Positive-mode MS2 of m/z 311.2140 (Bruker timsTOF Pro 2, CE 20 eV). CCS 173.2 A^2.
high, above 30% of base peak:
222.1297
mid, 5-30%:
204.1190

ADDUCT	[M+H]+
CANDIDATE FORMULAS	C14H28F2N2O3 (-0.2 ppm), C10H27FN8S (+1.2 ppm), C18H31O2P (+1.8 ppm), C17H27FN2O2 (+3.4 ppm); 16 CHNOPSFCl formulas within 10 ppm
FORMULA	C17H27FN2O2
FRAGMENTS	222.1297 C13H17FNO+, 204.1190 C13H15FN+
SMILES	CCC(CO)NC(C)c1cc(F)ccc1N1CCC(O)CC1
NAME	1-(4-fluoro-2-{1-[(1-hydroxybutan-2-yl)amino]ethyl}phenyl)piperidin-4-ol
